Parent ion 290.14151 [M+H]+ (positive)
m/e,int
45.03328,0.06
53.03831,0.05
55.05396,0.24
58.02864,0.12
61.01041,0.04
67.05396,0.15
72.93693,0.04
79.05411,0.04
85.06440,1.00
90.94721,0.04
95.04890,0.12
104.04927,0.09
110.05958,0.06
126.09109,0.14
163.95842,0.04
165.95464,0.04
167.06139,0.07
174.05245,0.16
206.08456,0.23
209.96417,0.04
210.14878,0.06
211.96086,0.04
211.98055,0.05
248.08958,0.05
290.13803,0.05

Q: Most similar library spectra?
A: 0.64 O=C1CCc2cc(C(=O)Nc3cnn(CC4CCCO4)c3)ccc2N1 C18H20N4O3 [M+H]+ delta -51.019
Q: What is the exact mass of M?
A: 289.1348
Q: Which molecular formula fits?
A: C13H23NO4S
Q: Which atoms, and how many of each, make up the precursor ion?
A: C13H24NO4S+
Q: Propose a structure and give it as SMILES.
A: COC1CC(N(C)C(=O)C2(S(C)(=O)=O)CCCC2)C1
Q: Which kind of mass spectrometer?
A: Orbitrap ID-X, MSn scans merged into one pseudo-MS2
Q: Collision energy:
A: merged NCE 20/30/40/60
